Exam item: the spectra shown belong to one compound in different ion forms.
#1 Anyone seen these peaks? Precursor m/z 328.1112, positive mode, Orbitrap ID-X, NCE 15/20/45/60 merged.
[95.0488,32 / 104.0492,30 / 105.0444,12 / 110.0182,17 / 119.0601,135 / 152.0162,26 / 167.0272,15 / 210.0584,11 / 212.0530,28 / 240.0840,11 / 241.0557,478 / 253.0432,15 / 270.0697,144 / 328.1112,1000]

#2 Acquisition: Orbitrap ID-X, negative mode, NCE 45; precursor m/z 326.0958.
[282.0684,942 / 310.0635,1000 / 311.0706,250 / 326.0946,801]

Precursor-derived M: 327.1039 from 328.1112 as [M+H]+, 327.1031 from 326.0958 as [M-H]-.
FORMULA: C17H17N3O2S
FRAGMENTS: from the [M+H]+ precursor, 270.0697 C14H12N3OS+
SMILES: CC1(C)Cc2c(sc3nc(-c4ccccc4)n(N)c(=O)c23)CO1
NAME: 3-amino-6,6-dimethyl-2-phenyl-3,5,6,8-tetrahydro-4H-pyrano[4',3':4,5]thieno[2,3-d]pyrimidin-4-one
